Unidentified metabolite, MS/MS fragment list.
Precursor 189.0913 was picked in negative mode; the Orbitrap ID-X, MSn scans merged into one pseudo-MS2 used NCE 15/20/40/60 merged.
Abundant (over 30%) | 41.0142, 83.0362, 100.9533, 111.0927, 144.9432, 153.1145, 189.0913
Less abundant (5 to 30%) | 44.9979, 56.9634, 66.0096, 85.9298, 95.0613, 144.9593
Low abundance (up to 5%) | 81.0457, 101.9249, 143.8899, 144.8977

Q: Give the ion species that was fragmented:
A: [M+Cl]-
Q: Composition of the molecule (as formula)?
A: C7H14N4
Q: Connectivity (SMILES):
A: CCC(C)(C)N=C(N)NC#N
Q: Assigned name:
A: Guancydine
